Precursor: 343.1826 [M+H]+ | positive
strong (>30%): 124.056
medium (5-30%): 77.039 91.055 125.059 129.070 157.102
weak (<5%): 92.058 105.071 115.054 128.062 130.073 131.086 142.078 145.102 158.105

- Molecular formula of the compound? C20H23FN2O2
- Please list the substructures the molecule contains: amide, aniline nitrogen, benzene ring, aryl fluoride
- Identify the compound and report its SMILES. c1cccc(NCC(=O)NCC2(c3ccccc3)CCOCC2)c1F
- What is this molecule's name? 2-[(2-fluorophenyl)amino]-N-[(4-phenyloxan-4-yl)methyl]acetamide
- Instrument: Bruker timsTOF Pro 2
- Energy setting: 40 eV
- Collision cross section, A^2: 183.8
